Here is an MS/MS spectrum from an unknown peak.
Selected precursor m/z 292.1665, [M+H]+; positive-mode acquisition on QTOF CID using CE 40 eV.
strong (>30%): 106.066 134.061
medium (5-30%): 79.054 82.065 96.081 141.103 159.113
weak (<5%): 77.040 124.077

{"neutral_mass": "291.1583", "precursor_ion": "C15H22N3O3+", "fragments": "159.113 C7H15N2O2+, 134.061 C8H8NO+, 106.066 C7H8N+, 96.081 C6H10N+, 79.054 C6H7+", "formula": "C15H21N3O3", "rdbe": "7", "groups": "amide; alcohol; piperidine", "smiles": "NC(=O)CC1(O)CCCN(C(=O)c2cc[nH]c2C2CC2)C1"}
